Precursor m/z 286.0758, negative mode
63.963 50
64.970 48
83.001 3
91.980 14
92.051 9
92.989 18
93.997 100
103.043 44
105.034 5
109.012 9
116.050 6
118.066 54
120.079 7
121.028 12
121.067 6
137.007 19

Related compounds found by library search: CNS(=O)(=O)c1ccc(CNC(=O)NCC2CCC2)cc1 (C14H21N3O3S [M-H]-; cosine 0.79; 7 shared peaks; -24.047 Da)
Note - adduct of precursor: [M-H]-
What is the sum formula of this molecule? C12H17NO5S
Putative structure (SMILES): COCc1ccc(S(=O)(=O)N(C)CCC(=O)O)cc1
MS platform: Bruker timsTOF Pro 2
Energy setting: 60 eV
Collision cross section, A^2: 164.4
